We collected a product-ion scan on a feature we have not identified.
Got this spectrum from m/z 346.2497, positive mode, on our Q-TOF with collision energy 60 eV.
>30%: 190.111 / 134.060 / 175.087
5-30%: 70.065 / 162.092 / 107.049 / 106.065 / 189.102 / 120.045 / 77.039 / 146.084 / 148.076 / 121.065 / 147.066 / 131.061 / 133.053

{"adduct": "[M+H]+", "formula": "C20H31N3O2", "smiles": "COc1ccccc1N1CCN(CCC(=O)NC2CCCCC2)CC1"}
